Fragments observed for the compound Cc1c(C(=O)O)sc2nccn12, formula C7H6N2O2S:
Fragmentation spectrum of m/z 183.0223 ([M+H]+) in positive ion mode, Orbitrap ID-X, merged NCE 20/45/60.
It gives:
**>30%** 183.0224
**5-30%** 71.9900 99.0009 100.0087 106.0523 139.0324
**<5%** 69.0444 70.9947 93.0445 95.0601 112.0214 137.0167
